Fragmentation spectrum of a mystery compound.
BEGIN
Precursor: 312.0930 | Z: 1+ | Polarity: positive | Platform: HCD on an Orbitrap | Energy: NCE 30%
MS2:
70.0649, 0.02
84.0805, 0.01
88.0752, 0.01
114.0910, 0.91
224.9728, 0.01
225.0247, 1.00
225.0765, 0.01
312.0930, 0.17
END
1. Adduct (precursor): [M+H]+
2. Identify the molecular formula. C14H18ClN3OS
3. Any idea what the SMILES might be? Cc1cc(Cl)cc2sc(NCCN3CCOCC3)nc12
4. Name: 6-chloro-4-methyl-N-(2-morpholinoethyl)benzo[d]thiazol-2-amine
